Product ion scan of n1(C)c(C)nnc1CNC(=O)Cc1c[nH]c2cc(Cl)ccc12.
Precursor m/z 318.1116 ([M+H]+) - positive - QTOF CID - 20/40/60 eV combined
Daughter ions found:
- W 0-5%: 129.0576 [C9H7N+] 99.0682 111.0679 [C4H7N4+] 102.0472 192.0223 [C10H7ClNO+]
- M 5-30%: 153.0780 128.0502 [C9H6N+]
- S 30-100%: 127.0988 [C5H11N4+] 318.1123 [C15H17ClN5O+] 110.0722 [C5H8N3+] 164.0273 [C9H7ClN+] 98.0724 [C4H8N3+]
